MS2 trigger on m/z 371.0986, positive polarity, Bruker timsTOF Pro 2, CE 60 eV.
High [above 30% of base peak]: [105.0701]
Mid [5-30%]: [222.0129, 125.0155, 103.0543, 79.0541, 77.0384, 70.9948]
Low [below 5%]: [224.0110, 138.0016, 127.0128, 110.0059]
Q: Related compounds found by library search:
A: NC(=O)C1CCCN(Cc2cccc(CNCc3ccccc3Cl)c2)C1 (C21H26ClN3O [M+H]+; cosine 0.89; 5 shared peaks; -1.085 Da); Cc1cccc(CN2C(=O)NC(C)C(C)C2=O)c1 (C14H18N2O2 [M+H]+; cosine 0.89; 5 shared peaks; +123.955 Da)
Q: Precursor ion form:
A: [M+H]+
Q: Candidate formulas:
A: C20H19ClN2OS (+1.8 ppm), C16H9F3N8 (+3.0 ppm), C13H16ClFN8S (+6.0 ppm), C11H16F2N4O8 (-6.2 ppm), C14H21Cl2F5O (+6.4 ppm); 143 CHNOPSFCl formulas within 10 ppm
Q: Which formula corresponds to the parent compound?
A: C20H19ClN2OS
Q: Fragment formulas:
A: 222.0129 C11H9ClNS+; 125.0155 C7H6Cl+; 105.0701 C8H9+; 103.0543 C8H7+; 79.0541 C6H7+; 77.0384 C6H5+
Q: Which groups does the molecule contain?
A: amide, benzene ring, thiazole, aryl chloride
Q: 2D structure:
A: CC(NC(=O)Cc1csc(Cc2cccc(Cl)c2)n1)c1ccccc1
Q: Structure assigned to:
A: 2-{2-[(3-chlorophenyl)methyl]-1,3-thiazol-4-yl}-N-(1-phenylethyl)acetamide
